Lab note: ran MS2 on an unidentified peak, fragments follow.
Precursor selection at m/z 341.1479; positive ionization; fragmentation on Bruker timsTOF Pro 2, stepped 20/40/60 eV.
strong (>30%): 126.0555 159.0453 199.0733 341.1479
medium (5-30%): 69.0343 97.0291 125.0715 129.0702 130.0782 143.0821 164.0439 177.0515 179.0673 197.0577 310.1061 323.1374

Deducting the [M+H]+ adduct from the precursor gives 341.1479 - 1.0073 = 340.1406 Da.
Mass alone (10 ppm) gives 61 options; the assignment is C17H19F3N2O2, error +2.2 ppm, RDBE 8.
Main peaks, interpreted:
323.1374 C17H18F3N2O+, loss of water (H2O)
199.0733 C11H10F3+, loss of C6H10N2O2
197.0577 C11H8F3+, loss of C6H12N2O2
143.0821 C6H11N2O2+, loss of C11H9F3
126.0555 C6H8NO2+, loss of C11H12F3N
These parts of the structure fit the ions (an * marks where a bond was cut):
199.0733 *C1CC(c2ccc(C(F)(F)F)cc2)C1
197.0577 *C1CC(c2ccc(C(F)(F)F)cc2)C1
143.0821 *NC(=O)C1(C(=O)NC)CC1
126.0555 *C(=O)C1(C(=O)NC)CC1
Formula C17H19F3N2O2 - structure CNC(=O)C1(C(=O)NC2CC(c3ccc(C(F)(F)F)cc3)C2)CC1.
